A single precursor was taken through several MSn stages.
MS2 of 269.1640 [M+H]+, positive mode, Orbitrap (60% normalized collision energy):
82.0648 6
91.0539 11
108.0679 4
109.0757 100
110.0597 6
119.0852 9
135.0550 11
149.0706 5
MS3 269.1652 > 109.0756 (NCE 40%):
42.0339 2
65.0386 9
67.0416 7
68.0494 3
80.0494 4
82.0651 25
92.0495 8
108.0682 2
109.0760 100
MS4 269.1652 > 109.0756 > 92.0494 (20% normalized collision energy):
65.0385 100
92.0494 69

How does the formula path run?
C17H21N2O+ -(C11H12O)-> C6H9N2+ -(H3N)-> C6H6N+
{"formula": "C17H20N2O", "smiles": "Cc1ccncc1NC(=O)CC(C)(C)c1ccccc1"}
